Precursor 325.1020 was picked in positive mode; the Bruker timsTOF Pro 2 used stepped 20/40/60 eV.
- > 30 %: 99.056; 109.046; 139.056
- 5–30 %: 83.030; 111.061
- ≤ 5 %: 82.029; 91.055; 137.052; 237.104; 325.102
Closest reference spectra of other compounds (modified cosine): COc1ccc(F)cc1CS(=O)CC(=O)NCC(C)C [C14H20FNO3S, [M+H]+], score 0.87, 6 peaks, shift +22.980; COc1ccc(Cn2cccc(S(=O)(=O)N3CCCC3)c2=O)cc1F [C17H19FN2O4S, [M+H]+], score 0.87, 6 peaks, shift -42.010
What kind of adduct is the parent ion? [M+H]+
Give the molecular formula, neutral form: C15H17FN2O3S
Proposed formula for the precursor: C15H18FN2O3S+
Do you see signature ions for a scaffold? 109.046 = fluorobenzyl
Functional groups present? amide, methoxy, thioether, benzene ring, aryl fluoride
Suggested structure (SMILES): COc1ccc(F)cc1CSC(C)C(=O)Nc1cc(C)no1
